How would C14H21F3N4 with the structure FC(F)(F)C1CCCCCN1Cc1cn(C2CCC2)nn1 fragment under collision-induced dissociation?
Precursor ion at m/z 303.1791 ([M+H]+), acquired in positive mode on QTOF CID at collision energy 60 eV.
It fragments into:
67.0426   33
68.0502   69
70.0657   1000
77.0392   335
78.0347   30
79.0547   289
80.0499   122
81.0704   35
91.0547   57
92.0501   80
93.0577   252
98.0216   46
106.0657   93
108.0811   199
126.0528   47
CCS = 168.0
